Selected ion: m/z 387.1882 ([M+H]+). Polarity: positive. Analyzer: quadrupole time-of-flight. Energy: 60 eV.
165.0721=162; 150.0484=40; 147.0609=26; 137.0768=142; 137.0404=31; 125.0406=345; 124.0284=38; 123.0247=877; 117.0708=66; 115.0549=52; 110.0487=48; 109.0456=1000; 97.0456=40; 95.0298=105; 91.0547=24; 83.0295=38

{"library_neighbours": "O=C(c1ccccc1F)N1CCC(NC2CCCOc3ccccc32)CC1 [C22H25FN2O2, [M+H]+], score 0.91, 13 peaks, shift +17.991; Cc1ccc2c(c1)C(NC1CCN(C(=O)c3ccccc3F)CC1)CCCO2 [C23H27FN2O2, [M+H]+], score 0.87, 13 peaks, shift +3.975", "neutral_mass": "386.1806", "formula": "C22H24F2N2O2", "smiles": "O=C(c1ccccc1F)N1CCC(NC2CCCOc3ccc(F)cc32)CC1"}
